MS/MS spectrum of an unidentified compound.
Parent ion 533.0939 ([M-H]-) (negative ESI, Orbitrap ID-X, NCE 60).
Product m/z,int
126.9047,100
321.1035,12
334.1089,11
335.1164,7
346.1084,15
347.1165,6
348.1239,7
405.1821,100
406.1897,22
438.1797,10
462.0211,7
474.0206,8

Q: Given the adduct [M-H]-, what is the neutral mass? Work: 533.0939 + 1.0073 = 534.1012 Da.
Elemental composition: C25H23IN6, -3.2 ppm, RDBE 17.
Here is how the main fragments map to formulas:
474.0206 C22H13IN5-, loss of C3H9N
406.1897 C25H22N6-, loss of an iodine radical (I)
405.1821 C25H21N6-, loss of hydrogen iodide (HI)
334.1089 C21H12N5-, loss of C4H10IN
126.9047 I-, loss of C25H22N6; iodide
Likely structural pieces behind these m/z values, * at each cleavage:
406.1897 *c1ccccc1-c1nc2ccc(-c3nc4ccc(N5CCN(C)CC5)cc4[nH]3)cc2[nH]1
405.1821 *c1ccccc1-c1nc2ccc(-c3nc4ccc(N5CCN(C)CC5)cc4[nH]3)cc2[nH]1
The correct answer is ortho-iodoHoechst 33258, C25H23IN6, SMILES CN1CCN(c2ccc3nc(-c4ccc5nc(-c6ccccc6I)[nH]c5c4)[nH]c3c2)CC1.
